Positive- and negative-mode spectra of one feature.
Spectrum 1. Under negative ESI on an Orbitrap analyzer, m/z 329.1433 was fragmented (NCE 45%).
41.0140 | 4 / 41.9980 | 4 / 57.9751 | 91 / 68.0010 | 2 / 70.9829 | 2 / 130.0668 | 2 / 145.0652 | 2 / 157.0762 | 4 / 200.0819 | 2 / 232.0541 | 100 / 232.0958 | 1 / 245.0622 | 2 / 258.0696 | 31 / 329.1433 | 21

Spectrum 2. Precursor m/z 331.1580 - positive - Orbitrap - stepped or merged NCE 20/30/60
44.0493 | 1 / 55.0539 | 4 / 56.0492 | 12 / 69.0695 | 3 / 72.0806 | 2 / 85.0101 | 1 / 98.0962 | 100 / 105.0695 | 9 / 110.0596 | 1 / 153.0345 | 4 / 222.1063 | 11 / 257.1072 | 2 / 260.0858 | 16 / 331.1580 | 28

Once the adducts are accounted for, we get 330.1506 from 329.1433 as [M-H]-; 330.1507 from 331.1580 as [M+H]+.
formula: C17H22N4OS
fragments: from the [M-H]- precursor, 258.0696 C13H12N3OS-; 232.0541 C11H10N3OS-; 41.9980 CNO-
smiles: Cc1ccccc1Cc1n[nH]c(SCCN2CCCC2)nc1=O
